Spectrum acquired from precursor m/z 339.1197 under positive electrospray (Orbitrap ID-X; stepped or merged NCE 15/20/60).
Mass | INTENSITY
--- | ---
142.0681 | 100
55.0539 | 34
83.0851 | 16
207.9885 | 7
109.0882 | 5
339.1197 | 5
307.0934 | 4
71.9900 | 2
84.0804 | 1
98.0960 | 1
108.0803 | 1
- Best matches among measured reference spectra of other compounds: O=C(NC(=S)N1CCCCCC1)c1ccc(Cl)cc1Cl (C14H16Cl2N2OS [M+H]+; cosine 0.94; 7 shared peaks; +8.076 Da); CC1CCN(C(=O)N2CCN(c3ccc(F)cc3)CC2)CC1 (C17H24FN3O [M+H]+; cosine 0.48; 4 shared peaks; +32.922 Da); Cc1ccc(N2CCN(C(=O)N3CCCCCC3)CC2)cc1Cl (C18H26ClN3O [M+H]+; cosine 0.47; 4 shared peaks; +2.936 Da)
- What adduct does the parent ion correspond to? [M+H]+
- Candidate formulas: C12H19FN2O8 (-0.4 ppm), C16H22N2O2S2 (+0.5 ppm), C15H18N2O7 (+3.0 ppm); 40 CHNOPSFCl formulas within 5 ppm
- Formula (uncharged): C16H22N2O2S2
- Key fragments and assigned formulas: 307.0934 C15H19N2OS2+; 207.9885 C9H6NOS2+; 142.0681 C7H12NS+; 83.0851 C6H11+; 55.0539 C4H7+
- Losses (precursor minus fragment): CH4O (methanol) to 307.0934
- Propose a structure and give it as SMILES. COC(=O)c1c(NC(=S)N2CCCC(C)C2)sc2c1CCC2
